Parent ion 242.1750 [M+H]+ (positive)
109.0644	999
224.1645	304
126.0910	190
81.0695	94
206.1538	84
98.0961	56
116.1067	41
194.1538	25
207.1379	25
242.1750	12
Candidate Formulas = C13H23NO3 (-0.3 ppm)
Formula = C13H23NO3
Precursor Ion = C13H24NO3+
Neutral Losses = H2O (water) to 224.1645
Class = Fatty Acyls / Fatty amides
Smiles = CC=CC=C(C)C(=O)NC(CO)C(C)(O)CC
Instrument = Orbitrap ID-X
Collision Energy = NCE 20
